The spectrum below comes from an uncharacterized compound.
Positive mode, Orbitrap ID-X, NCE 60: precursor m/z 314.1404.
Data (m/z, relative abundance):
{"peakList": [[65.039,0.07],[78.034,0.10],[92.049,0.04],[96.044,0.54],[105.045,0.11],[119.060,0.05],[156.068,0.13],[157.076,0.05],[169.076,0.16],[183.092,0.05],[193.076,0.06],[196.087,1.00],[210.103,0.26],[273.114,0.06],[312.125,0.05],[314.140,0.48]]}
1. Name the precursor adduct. [M+H]+
2. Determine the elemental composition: C19H15N5
3. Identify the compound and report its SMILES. c1ccc(-c2nc3c(c(-n4ccc5cnccc54)n2)CCC3)nc1
